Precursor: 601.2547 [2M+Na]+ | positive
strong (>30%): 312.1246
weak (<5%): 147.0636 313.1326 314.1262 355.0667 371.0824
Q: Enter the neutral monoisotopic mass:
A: 289.1339
Q: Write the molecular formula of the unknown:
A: C14H16FN5O
Q: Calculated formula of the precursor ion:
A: C28H32F2N10NaO2+
Q: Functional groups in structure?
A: urea, benzene ring, pyrrolidine, aryl fluoride
Q: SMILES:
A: c1(-c2n[nH]c(CNC(=O)N3CCCC3)n2)ccc(F)cc1
Q: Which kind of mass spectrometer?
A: Bruker timsTOF Pro 2
Q: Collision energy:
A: 20 eV
Q: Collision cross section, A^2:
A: 233.2
